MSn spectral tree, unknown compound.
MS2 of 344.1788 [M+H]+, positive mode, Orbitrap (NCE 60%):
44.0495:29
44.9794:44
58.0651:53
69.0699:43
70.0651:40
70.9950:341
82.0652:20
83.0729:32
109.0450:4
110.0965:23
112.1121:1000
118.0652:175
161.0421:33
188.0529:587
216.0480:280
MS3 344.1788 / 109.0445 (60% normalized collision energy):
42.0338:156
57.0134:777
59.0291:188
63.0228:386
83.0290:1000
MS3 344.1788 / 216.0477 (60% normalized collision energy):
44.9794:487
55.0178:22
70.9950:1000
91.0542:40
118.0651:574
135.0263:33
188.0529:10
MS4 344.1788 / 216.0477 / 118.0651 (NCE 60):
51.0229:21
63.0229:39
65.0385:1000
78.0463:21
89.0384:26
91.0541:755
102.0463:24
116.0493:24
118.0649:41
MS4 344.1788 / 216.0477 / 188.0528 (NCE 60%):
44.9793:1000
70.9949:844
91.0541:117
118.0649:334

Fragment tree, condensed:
C19H26N3OS+, minus C7H16N2 gives C12H10NOS+, minus CO gives C11H10NS+
{"formula": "C19H25N3OS", "smiles": "CN1CCC(CNC(=O)Cc2csc(-c3ccc(C)cc3)n2)CC1"}
